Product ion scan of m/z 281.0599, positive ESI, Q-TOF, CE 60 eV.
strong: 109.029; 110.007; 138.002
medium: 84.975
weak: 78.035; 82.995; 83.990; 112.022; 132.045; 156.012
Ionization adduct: [M+H]+. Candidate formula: C12H12N2O4S. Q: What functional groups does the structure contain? carboxylic acid, amide, furan, thiazole. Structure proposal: Cc1ccc(C(=O)NCCc2nc(C(=O)O)cs2)o1.
